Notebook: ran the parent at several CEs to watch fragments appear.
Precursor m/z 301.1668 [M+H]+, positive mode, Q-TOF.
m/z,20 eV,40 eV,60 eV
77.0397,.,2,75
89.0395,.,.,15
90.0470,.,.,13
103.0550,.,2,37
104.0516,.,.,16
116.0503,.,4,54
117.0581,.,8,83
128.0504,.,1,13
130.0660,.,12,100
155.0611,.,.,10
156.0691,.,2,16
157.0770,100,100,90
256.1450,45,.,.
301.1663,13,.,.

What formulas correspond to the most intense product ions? 256.1450 C15H18N3O+, 157.0770 C10H9N2+, 156.0691 C10H8N2+, 155.0611 C10H7N2+, 128.0504 C9H6N+, 104.0516 C7H6N+, 77.0397 C6H5+. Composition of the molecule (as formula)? C16H20N4O2. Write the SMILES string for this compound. CC1OCCN(Cc2ccn(-c3ccccc3)n2)C1C(N)=O.
